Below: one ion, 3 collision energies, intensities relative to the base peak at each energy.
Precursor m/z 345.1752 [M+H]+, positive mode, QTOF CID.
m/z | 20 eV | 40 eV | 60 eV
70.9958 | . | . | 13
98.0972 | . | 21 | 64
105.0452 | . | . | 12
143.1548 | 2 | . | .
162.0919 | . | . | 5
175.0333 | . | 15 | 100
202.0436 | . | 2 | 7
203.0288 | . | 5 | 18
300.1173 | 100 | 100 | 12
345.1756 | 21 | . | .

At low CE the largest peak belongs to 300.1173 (C16H18N3OS+); by high CE, 175.0333 (C9H7N2S+) is largest.
1. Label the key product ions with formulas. 300.1173 C16H18N3OS+; 203.0288 C10H7N2OS+; 175.0333 C9H7N2S+; 98.0972 C6H12N+
2. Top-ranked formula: C18H24N4OS
3. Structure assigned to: 1-{2-[(dimethylamino)methyl]piperidin-1-yl}-2-[2-(pyridin-3-yl)-1,3-thiazol-4-yl]ethan-1-one
4. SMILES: CN(C)CC1CCCCN1C(=O)Cc1csc(-c2cccnc2)n1
